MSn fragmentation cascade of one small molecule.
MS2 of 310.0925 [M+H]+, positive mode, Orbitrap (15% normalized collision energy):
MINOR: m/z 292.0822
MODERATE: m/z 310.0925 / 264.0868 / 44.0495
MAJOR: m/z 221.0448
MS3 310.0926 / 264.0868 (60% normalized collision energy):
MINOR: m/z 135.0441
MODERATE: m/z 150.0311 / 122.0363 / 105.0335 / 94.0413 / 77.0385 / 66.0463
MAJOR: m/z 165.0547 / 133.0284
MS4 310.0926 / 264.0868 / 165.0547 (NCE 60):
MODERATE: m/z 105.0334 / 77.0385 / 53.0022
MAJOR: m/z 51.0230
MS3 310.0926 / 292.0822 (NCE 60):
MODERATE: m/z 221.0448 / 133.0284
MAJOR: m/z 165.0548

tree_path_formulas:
C14H16NO7+, minus CH2O2 gives C13H14NO5+, minus C4H5NO2 gives C9H9O3+
C14H16NO7+, minus H2O gives C14H14NO6+
formula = C14H15NO7
smiles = C(C)(Nc1oc2cc(C)c(O)c(OC)c2c(=O)c1O)C(=O)O
